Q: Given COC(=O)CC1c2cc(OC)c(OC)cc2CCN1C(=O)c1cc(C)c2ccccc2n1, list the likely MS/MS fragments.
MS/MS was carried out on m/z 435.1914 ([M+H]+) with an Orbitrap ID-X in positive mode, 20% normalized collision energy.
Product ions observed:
big peaks [30-100%]:
361.1549 216.1021 403.1657
mid-size peaks [5-30%]:
435.1921
